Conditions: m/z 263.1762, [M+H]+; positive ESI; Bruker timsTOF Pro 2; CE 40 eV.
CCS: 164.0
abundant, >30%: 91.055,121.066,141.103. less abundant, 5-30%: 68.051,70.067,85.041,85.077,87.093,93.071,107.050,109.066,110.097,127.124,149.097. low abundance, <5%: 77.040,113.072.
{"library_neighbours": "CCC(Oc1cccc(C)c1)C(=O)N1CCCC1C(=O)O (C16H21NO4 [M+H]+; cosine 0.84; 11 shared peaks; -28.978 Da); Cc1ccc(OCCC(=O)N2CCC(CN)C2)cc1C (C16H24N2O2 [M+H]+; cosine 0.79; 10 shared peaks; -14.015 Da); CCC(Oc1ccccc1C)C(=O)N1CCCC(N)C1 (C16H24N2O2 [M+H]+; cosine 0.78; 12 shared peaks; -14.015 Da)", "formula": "C15H22N2O2", "fragments": "149.097 C10H13O+; 141.103 C7H13N2O+; 121.066 C8H9O+; 109.066 C7H9O+; 91.055 C7H7+; 87.093 C4H11N2+; 85.041 C3H5N2O+; 70.067 C4H8N+", "smiles": "CCC(Oc1cccc(C)c1)C(=O)N1CCC(N)C1"}
